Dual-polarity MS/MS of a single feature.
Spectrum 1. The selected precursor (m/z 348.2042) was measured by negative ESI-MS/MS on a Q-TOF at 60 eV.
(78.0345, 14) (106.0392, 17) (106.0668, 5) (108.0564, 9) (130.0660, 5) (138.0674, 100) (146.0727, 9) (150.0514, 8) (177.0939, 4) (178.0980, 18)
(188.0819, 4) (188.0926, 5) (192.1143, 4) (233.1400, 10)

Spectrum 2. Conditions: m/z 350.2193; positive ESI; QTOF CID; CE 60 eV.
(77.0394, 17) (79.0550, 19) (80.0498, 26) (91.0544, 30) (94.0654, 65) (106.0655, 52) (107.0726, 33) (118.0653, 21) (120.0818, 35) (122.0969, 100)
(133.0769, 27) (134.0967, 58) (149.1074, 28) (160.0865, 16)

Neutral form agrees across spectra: 349.2115 from 348.2042 as [M-H]-; 349.2120 from 350.2193 as [M+H]+.
{"formula": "C17H27N5O3", "fragments": "from the [M+H]+ precursor, 134.0967 C9H12N+, 122.0969 C8H12N+, 120.0818 C8H10N+, 106.0655 C7H8N+, 94.0654 C6H8N+", "smiles": "COCc1n[nH]c(C2CN(CC(=O)N3CCOCC3)CC2C2CC2)n1"}
